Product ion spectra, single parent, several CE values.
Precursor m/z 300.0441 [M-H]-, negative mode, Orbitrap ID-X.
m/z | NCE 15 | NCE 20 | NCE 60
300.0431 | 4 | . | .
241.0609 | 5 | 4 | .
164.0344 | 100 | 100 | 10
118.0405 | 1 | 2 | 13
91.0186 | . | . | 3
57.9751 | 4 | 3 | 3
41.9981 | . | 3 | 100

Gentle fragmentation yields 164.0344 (C8H6NO3-) as the main ion, while stronger fragmentation makes 41.9981 (CNO-) the main ion.
Q: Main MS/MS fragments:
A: 164.0344 C8H6NO3-, 41.9981 CNO-
Q: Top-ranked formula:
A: C14H11N3O3S
Q: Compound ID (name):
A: N-(pyridin-3-ylcarbamothioyl)-1,3-benzodioxole-5-carboxamide
Q: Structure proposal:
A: O=C(NC(=S)Nc1cccnc1)c1ccc2c(c1)OCO2
